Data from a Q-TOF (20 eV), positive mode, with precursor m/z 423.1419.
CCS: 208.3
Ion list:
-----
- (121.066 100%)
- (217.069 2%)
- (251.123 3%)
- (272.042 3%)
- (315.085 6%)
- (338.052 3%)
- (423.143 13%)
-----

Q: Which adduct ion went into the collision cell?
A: [M+H]+
Q: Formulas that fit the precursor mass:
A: C17H19FN6O6 (-0.9 ppm), C20H26N2O4S2 (+2.9 ppm), C13H31N2O7PS2 (+8.5 ppm); 219 CHNOPSFCl formulas within 10 ppm
Q: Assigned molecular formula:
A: C20H26N2O4S2
Q: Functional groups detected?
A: amide, methoxy, sulfonamide, benzene ring, piperidine, thiophene
Q: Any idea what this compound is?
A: N-[(4-methoxyphenyl)methyl]-N-methyl-2-[5-(piperidine-1-sulfonyl)thiophen-2-yl]acetamide
Q: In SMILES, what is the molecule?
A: COc1ccc(CN(C)C(=O)Cc2ccc(S(=O)(=O)N3CCCCC3)s2)cc1
